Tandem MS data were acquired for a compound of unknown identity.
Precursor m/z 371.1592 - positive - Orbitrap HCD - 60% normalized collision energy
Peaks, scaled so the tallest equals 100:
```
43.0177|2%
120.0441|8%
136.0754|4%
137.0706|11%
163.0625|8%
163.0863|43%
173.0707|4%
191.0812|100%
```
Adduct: [M+H]+
Neutral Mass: 370.1529
Formula: C20H22N2O5
Rdbe: 11
Groups: lactam, ketone, methoxy, aniline nitrogen, benzene ring
Smiles: c1(OC)cc(C(=O)CCNc2ccc3c(c2)OC(C)C(=O)N3)ccc1OC
